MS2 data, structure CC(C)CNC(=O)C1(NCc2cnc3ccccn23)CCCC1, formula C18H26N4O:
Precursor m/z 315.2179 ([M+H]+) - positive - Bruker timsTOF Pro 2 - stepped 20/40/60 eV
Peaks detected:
> 30 % at m/z 119.0608 [C7H7N2+], 131.0607 [C8H7N2+], 315.2181 [C18H27N4O+].
5–30 % at m/z 78.0339, 84.0808 [C5H10N+].
